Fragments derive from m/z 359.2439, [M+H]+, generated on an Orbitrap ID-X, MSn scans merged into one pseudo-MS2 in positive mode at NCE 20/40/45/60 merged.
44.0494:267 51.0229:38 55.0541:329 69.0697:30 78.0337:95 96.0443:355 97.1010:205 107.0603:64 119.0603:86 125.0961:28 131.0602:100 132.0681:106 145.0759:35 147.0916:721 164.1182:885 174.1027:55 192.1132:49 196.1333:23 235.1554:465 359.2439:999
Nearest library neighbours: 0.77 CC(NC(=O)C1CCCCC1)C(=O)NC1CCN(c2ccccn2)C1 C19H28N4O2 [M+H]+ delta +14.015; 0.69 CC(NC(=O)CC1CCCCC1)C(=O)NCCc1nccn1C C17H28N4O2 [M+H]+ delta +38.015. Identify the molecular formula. C20H30N4O2. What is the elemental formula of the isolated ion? C20H31N4O2+. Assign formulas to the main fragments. 235.1554 C12H19N4O+, 164.1182 C9H14N3+, 147.0916 C9H11N2+. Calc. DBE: 8. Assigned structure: C1CCCC(CC(=O)NC(C)C(=O)NC2CCN(c3ccccn3)C2)C1.
